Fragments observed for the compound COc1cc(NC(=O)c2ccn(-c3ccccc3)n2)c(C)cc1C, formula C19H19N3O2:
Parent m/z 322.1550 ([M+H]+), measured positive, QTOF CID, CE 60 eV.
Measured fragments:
77.039 ... 11; 89.039 ... 28; 91.055 ... 4; 116.050 ... 100; 142.053 ... 61
171.056 ... 56
